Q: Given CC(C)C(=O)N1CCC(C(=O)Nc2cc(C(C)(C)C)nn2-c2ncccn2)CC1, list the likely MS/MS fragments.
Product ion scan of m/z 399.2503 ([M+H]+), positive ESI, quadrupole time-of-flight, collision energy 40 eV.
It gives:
84.0821/12.5 112.0765/64.6 154.1234/2.1 162.0783/5.6 190.1348/10.4 216.1500/2.1 218.1405/100.0 233.1770/9.0 399.2513/9.2
CCS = 197.1
